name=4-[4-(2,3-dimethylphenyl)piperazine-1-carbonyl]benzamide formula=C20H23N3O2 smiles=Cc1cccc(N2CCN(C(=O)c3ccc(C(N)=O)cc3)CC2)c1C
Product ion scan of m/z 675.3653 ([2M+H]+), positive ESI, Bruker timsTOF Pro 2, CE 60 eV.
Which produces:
148.040 (100); 338.186 (50); 217.098 (16); 189.139 (13)
CCS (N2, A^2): 283.0
